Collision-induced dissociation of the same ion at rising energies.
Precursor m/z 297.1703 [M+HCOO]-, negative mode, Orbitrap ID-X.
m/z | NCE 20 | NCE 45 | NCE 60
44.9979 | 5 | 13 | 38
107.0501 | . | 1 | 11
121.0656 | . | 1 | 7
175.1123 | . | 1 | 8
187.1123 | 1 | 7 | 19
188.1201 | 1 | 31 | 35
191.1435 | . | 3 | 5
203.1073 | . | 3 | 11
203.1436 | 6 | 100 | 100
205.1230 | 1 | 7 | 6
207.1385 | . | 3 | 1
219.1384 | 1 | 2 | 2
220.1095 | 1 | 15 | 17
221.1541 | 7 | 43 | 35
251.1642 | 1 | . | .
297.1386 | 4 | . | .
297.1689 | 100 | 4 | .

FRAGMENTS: 221.1541 C14H21O2-; 220.1095 C13H16O3-; 203.1436 C14H19O-; 203.1073 C13H15O2-; 188.1201 C13H16O-; 187.1123 C13H15O-; 107.0501 C7H7O-
FORMULA: C15H24O3
SMILES: CC1=CC(=O)C2C(C)(C)CC(O)CC2(C)C1CO
NAME: 2alpha,11-dihydroxy-6-oxodrim-7-ene
